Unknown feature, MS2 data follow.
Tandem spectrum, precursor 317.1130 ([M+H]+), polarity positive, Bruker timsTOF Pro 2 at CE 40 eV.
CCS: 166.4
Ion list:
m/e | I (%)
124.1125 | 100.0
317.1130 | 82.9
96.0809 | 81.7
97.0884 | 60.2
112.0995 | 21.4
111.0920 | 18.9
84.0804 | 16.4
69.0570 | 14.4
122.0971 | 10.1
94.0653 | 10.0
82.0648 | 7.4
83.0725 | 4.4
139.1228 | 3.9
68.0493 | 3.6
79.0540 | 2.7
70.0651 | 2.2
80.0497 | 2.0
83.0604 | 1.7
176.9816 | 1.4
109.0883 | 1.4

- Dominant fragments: 124.1125 C8H14N+; 97.0884 C6H11N+; 96.0809 C6H10N+
- Name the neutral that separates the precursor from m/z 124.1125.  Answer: C6H5F2NO2S
- Composition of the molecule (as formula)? C14H18F2N2O2S
- Calculate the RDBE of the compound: 6
- SMILES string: O=S(=O)(NC1CCN2CCCCC12)c1cc(F)ccc1F
